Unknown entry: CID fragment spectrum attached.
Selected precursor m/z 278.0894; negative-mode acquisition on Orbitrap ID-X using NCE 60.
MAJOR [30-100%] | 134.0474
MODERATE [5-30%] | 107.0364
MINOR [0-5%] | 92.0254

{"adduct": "[M-H]-", "formula": "C11H13N5O4", "smiles": "C=C1OC(CO)(n2cnc3c(N)ncnc32)C(O)C1O", "name": "decoyinine"}
